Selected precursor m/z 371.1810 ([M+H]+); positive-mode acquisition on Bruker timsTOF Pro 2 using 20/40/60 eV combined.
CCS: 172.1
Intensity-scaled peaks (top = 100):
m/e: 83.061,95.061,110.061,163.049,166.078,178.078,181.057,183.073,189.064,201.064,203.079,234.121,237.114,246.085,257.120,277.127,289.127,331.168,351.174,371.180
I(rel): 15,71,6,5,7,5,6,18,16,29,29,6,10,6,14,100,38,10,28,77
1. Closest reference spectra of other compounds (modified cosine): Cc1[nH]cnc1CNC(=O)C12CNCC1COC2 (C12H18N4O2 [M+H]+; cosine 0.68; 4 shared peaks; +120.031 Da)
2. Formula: C16H21F3N6O
3. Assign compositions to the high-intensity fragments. 351.174 C16H21F2N6O+; 289.127 C12H16F3N4O+; 277.127 C11H16F3N4O+; 203.079 C9H10F3N2+; 201.064 C9H8F3N2+; 189.064 C8H8F3N2+; 183.073 C9H9F2N2+; 83.061 C4H7N2+
4. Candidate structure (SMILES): Cc1n[nH]cc1CNC(=O)N(C)CC1CCc2nc(C(F)(F)F)cn2C1
